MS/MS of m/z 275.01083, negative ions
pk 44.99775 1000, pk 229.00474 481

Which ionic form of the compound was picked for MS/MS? [M+HCOO]-. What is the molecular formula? C8H8Cl2N4. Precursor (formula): C9H9Cl2N4O2-. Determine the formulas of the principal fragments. 229.00474 C8H7Cl2N4-. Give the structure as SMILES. NC(N)=NN=Cc1cccc(Cl)c1Cl. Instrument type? Orbitrap ID-X. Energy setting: NCE 15/20/60 merged.
